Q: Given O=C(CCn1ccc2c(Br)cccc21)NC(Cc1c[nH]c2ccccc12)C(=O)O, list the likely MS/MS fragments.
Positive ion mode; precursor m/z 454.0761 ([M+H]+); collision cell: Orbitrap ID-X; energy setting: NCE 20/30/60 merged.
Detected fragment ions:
strong [>30%]: [130.065 [C9H8N+]; 188.071 [C11H10NO2+]; 207.976 [C9H7BrN+]]
medium [5-30%]: [118.065 [C8H8N+]; 129.057 [C9H7N+]; 132.081 [C9H10N+]; 146.060; 159.092 [C10H11N2+]; 170.060 [C11H8NO+]; 205.097 [C11H13N2O2+]; 241.097 [C14H13N2O2+]; 408.071 [C21H19BrN3O+]]
